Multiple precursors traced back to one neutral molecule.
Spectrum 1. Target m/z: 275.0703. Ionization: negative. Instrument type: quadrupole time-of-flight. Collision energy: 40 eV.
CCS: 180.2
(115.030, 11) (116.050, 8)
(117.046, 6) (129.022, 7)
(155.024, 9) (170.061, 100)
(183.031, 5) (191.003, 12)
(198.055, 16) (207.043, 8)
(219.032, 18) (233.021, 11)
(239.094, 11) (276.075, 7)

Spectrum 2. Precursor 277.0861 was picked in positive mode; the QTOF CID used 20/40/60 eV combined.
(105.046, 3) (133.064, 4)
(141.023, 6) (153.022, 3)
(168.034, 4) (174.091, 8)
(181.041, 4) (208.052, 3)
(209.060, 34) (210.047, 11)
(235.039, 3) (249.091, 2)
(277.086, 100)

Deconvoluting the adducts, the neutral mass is 276.0776 from 275.0703 as [M-H]-; 276.0788 from 277.0861 as [M+H]+.
{"formula": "C13H13ClN4O", "fragments": "from the [M+H]+ precursor, 235.039 C10H8ClN4O+, 209.060 C9H10ClN4+", "smiles": "Clc1cc(NC(=O)C2CC2)ccc1-c1n[nH]c(C)n1"}
